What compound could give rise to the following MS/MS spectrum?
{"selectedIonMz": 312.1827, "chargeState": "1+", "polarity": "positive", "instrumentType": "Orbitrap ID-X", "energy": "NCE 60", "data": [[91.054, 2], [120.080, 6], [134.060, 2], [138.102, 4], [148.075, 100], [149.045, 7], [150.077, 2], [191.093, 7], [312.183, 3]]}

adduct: [M+H]+
precursor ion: C17H22N5O+
formula: C17H21N5O
groups: amide, aniline nitrogen, benzene ring, pyrrolidine, pyrimidine
smiles: CN(C)c1ccc(C(=O)Nc2cnc(N3CCCC3)nc2)cc1
name: 4-(DIMETHYLAMINO)-N-[2-(PYRROLIDIN-1-YL)PYRIMIDIN-5-YL]BENZAMIDE
